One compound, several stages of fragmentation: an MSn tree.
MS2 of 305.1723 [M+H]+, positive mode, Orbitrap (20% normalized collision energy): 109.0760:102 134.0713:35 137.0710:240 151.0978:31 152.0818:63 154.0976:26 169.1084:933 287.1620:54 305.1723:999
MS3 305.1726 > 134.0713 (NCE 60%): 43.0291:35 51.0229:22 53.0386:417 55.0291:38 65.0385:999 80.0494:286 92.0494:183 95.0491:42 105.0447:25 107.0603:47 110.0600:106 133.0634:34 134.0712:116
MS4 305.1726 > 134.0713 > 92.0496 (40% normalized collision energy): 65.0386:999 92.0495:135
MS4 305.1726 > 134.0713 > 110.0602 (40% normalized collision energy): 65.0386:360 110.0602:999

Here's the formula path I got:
C14H21N6O2+ -(C7H13N3O2)-> C7H8N3+ -(CH2N2)-> C6H6N+
Q: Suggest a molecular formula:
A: C14H20N6O2
Q: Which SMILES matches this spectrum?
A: n1cnc(C2CCC(CNC(=O)Cn3nc(C)cc3C)O2)[nH]1
